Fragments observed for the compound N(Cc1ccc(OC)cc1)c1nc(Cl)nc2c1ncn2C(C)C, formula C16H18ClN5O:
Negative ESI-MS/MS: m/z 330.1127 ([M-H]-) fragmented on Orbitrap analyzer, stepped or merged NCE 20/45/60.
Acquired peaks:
S, >30%	194.023 330.111
M, 5-30%	131.023 158.046 166.999 177.992 236.057 257.022 272.033
W, <5%	117.020 209.046 288.063
